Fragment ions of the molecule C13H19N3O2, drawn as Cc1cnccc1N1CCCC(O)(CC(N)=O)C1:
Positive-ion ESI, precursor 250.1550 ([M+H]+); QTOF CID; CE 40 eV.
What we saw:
94.0658:6 109.0768:4 121.0766:8 122.0839:3 133.0761:2 135.0924:10 163.0875:6 163.1235:2 191.1186:100
Collision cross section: 154.7
